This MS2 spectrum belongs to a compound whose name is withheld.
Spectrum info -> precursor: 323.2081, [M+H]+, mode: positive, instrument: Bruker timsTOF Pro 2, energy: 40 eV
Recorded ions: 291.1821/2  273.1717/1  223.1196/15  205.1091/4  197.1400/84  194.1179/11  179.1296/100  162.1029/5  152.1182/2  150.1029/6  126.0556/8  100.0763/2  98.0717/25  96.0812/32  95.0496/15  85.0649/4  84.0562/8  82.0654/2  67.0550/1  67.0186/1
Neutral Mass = 322.2005
Precursor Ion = C16H27N4O3+
Fragments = 197.1400 C9H17N4O+; 179.1296 C9H15N4+; 98.0717 C4H8N3+; 96.0812 C6H10N+; 95.0496 C6H7O+
Formula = C16H26N4O3
Rdbe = 6
Groups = amide; alcohol; methoxy; piperidine
Smiles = COC1(CC(=O)N2CCCC(O)(Cc3nncn3C)C2)CCC1
